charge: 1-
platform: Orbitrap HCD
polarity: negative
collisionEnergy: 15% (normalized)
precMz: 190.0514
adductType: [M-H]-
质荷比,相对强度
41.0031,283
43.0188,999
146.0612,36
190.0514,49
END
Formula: C10H9NO3
Precursor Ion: C10H8NO3-
Neutral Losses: CO2 (carbon dioxide) to 146.0612
Groups: carboxylic acid, benzene ring
Smiles: O=C(O)C1CC(c2ccccc2)=NO1
